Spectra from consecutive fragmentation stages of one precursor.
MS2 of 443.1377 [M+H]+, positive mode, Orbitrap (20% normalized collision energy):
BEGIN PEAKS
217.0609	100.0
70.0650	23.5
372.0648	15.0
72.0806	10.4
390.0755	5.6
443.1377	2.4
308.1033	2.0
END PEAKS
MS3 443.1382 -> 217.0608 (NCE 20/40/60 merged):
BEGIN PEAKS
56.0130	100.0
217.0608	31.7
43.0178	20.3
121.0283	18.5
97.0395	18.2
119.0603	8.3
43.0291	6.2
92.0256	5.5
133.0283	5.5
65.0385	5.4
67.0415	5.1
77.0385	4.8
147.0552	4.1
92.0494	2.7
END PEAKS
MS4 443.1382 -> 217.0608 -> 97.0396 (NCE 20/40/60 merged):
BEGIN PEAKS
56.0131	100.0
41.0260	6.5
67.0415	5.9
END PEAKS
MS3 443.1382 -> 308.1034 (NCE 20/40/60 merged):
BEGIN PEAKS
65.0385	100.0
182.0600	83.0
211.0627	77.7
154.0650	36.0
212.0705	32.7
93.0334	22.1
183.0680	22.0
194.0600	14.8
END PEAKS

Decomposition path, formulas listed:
C21H23N4O5S+ -(C10H14N2O2S)-> C11H9N2O3+ -(C7H4O2)-> C4H5N2O+
C21H23N4O5S+ -(C4H9NO2S)-> C17H14N3O3+
Candidate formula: C21H22N4O5S
SMILES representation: c1(OCc2noc(C)n2)ccc(C(=O)Nc2ccc(S(=O)(=O)N(C)C3CC3)cc2)cc1
